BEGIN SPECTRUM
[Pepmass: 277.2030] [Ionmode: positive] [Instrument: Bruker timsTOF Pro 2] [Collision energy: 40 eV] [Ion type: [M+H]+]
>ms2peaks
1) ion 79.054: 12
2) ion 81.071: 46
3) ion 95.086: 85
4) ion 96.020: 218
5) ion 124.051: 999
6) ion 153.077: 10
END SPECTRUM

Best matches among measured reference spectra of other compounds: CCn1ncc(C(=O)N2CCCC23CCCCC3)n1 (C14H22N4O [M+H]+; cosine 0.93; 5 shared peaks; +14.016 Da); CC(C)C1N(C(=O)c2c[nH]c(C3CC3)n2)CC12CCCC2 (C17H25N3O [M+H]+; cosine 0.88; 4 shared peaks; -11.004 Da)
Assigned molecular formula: C15H24N4O
Structure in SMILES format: CCn1ncc(C(=O)N2CCCC2C2CCCCC2)n1
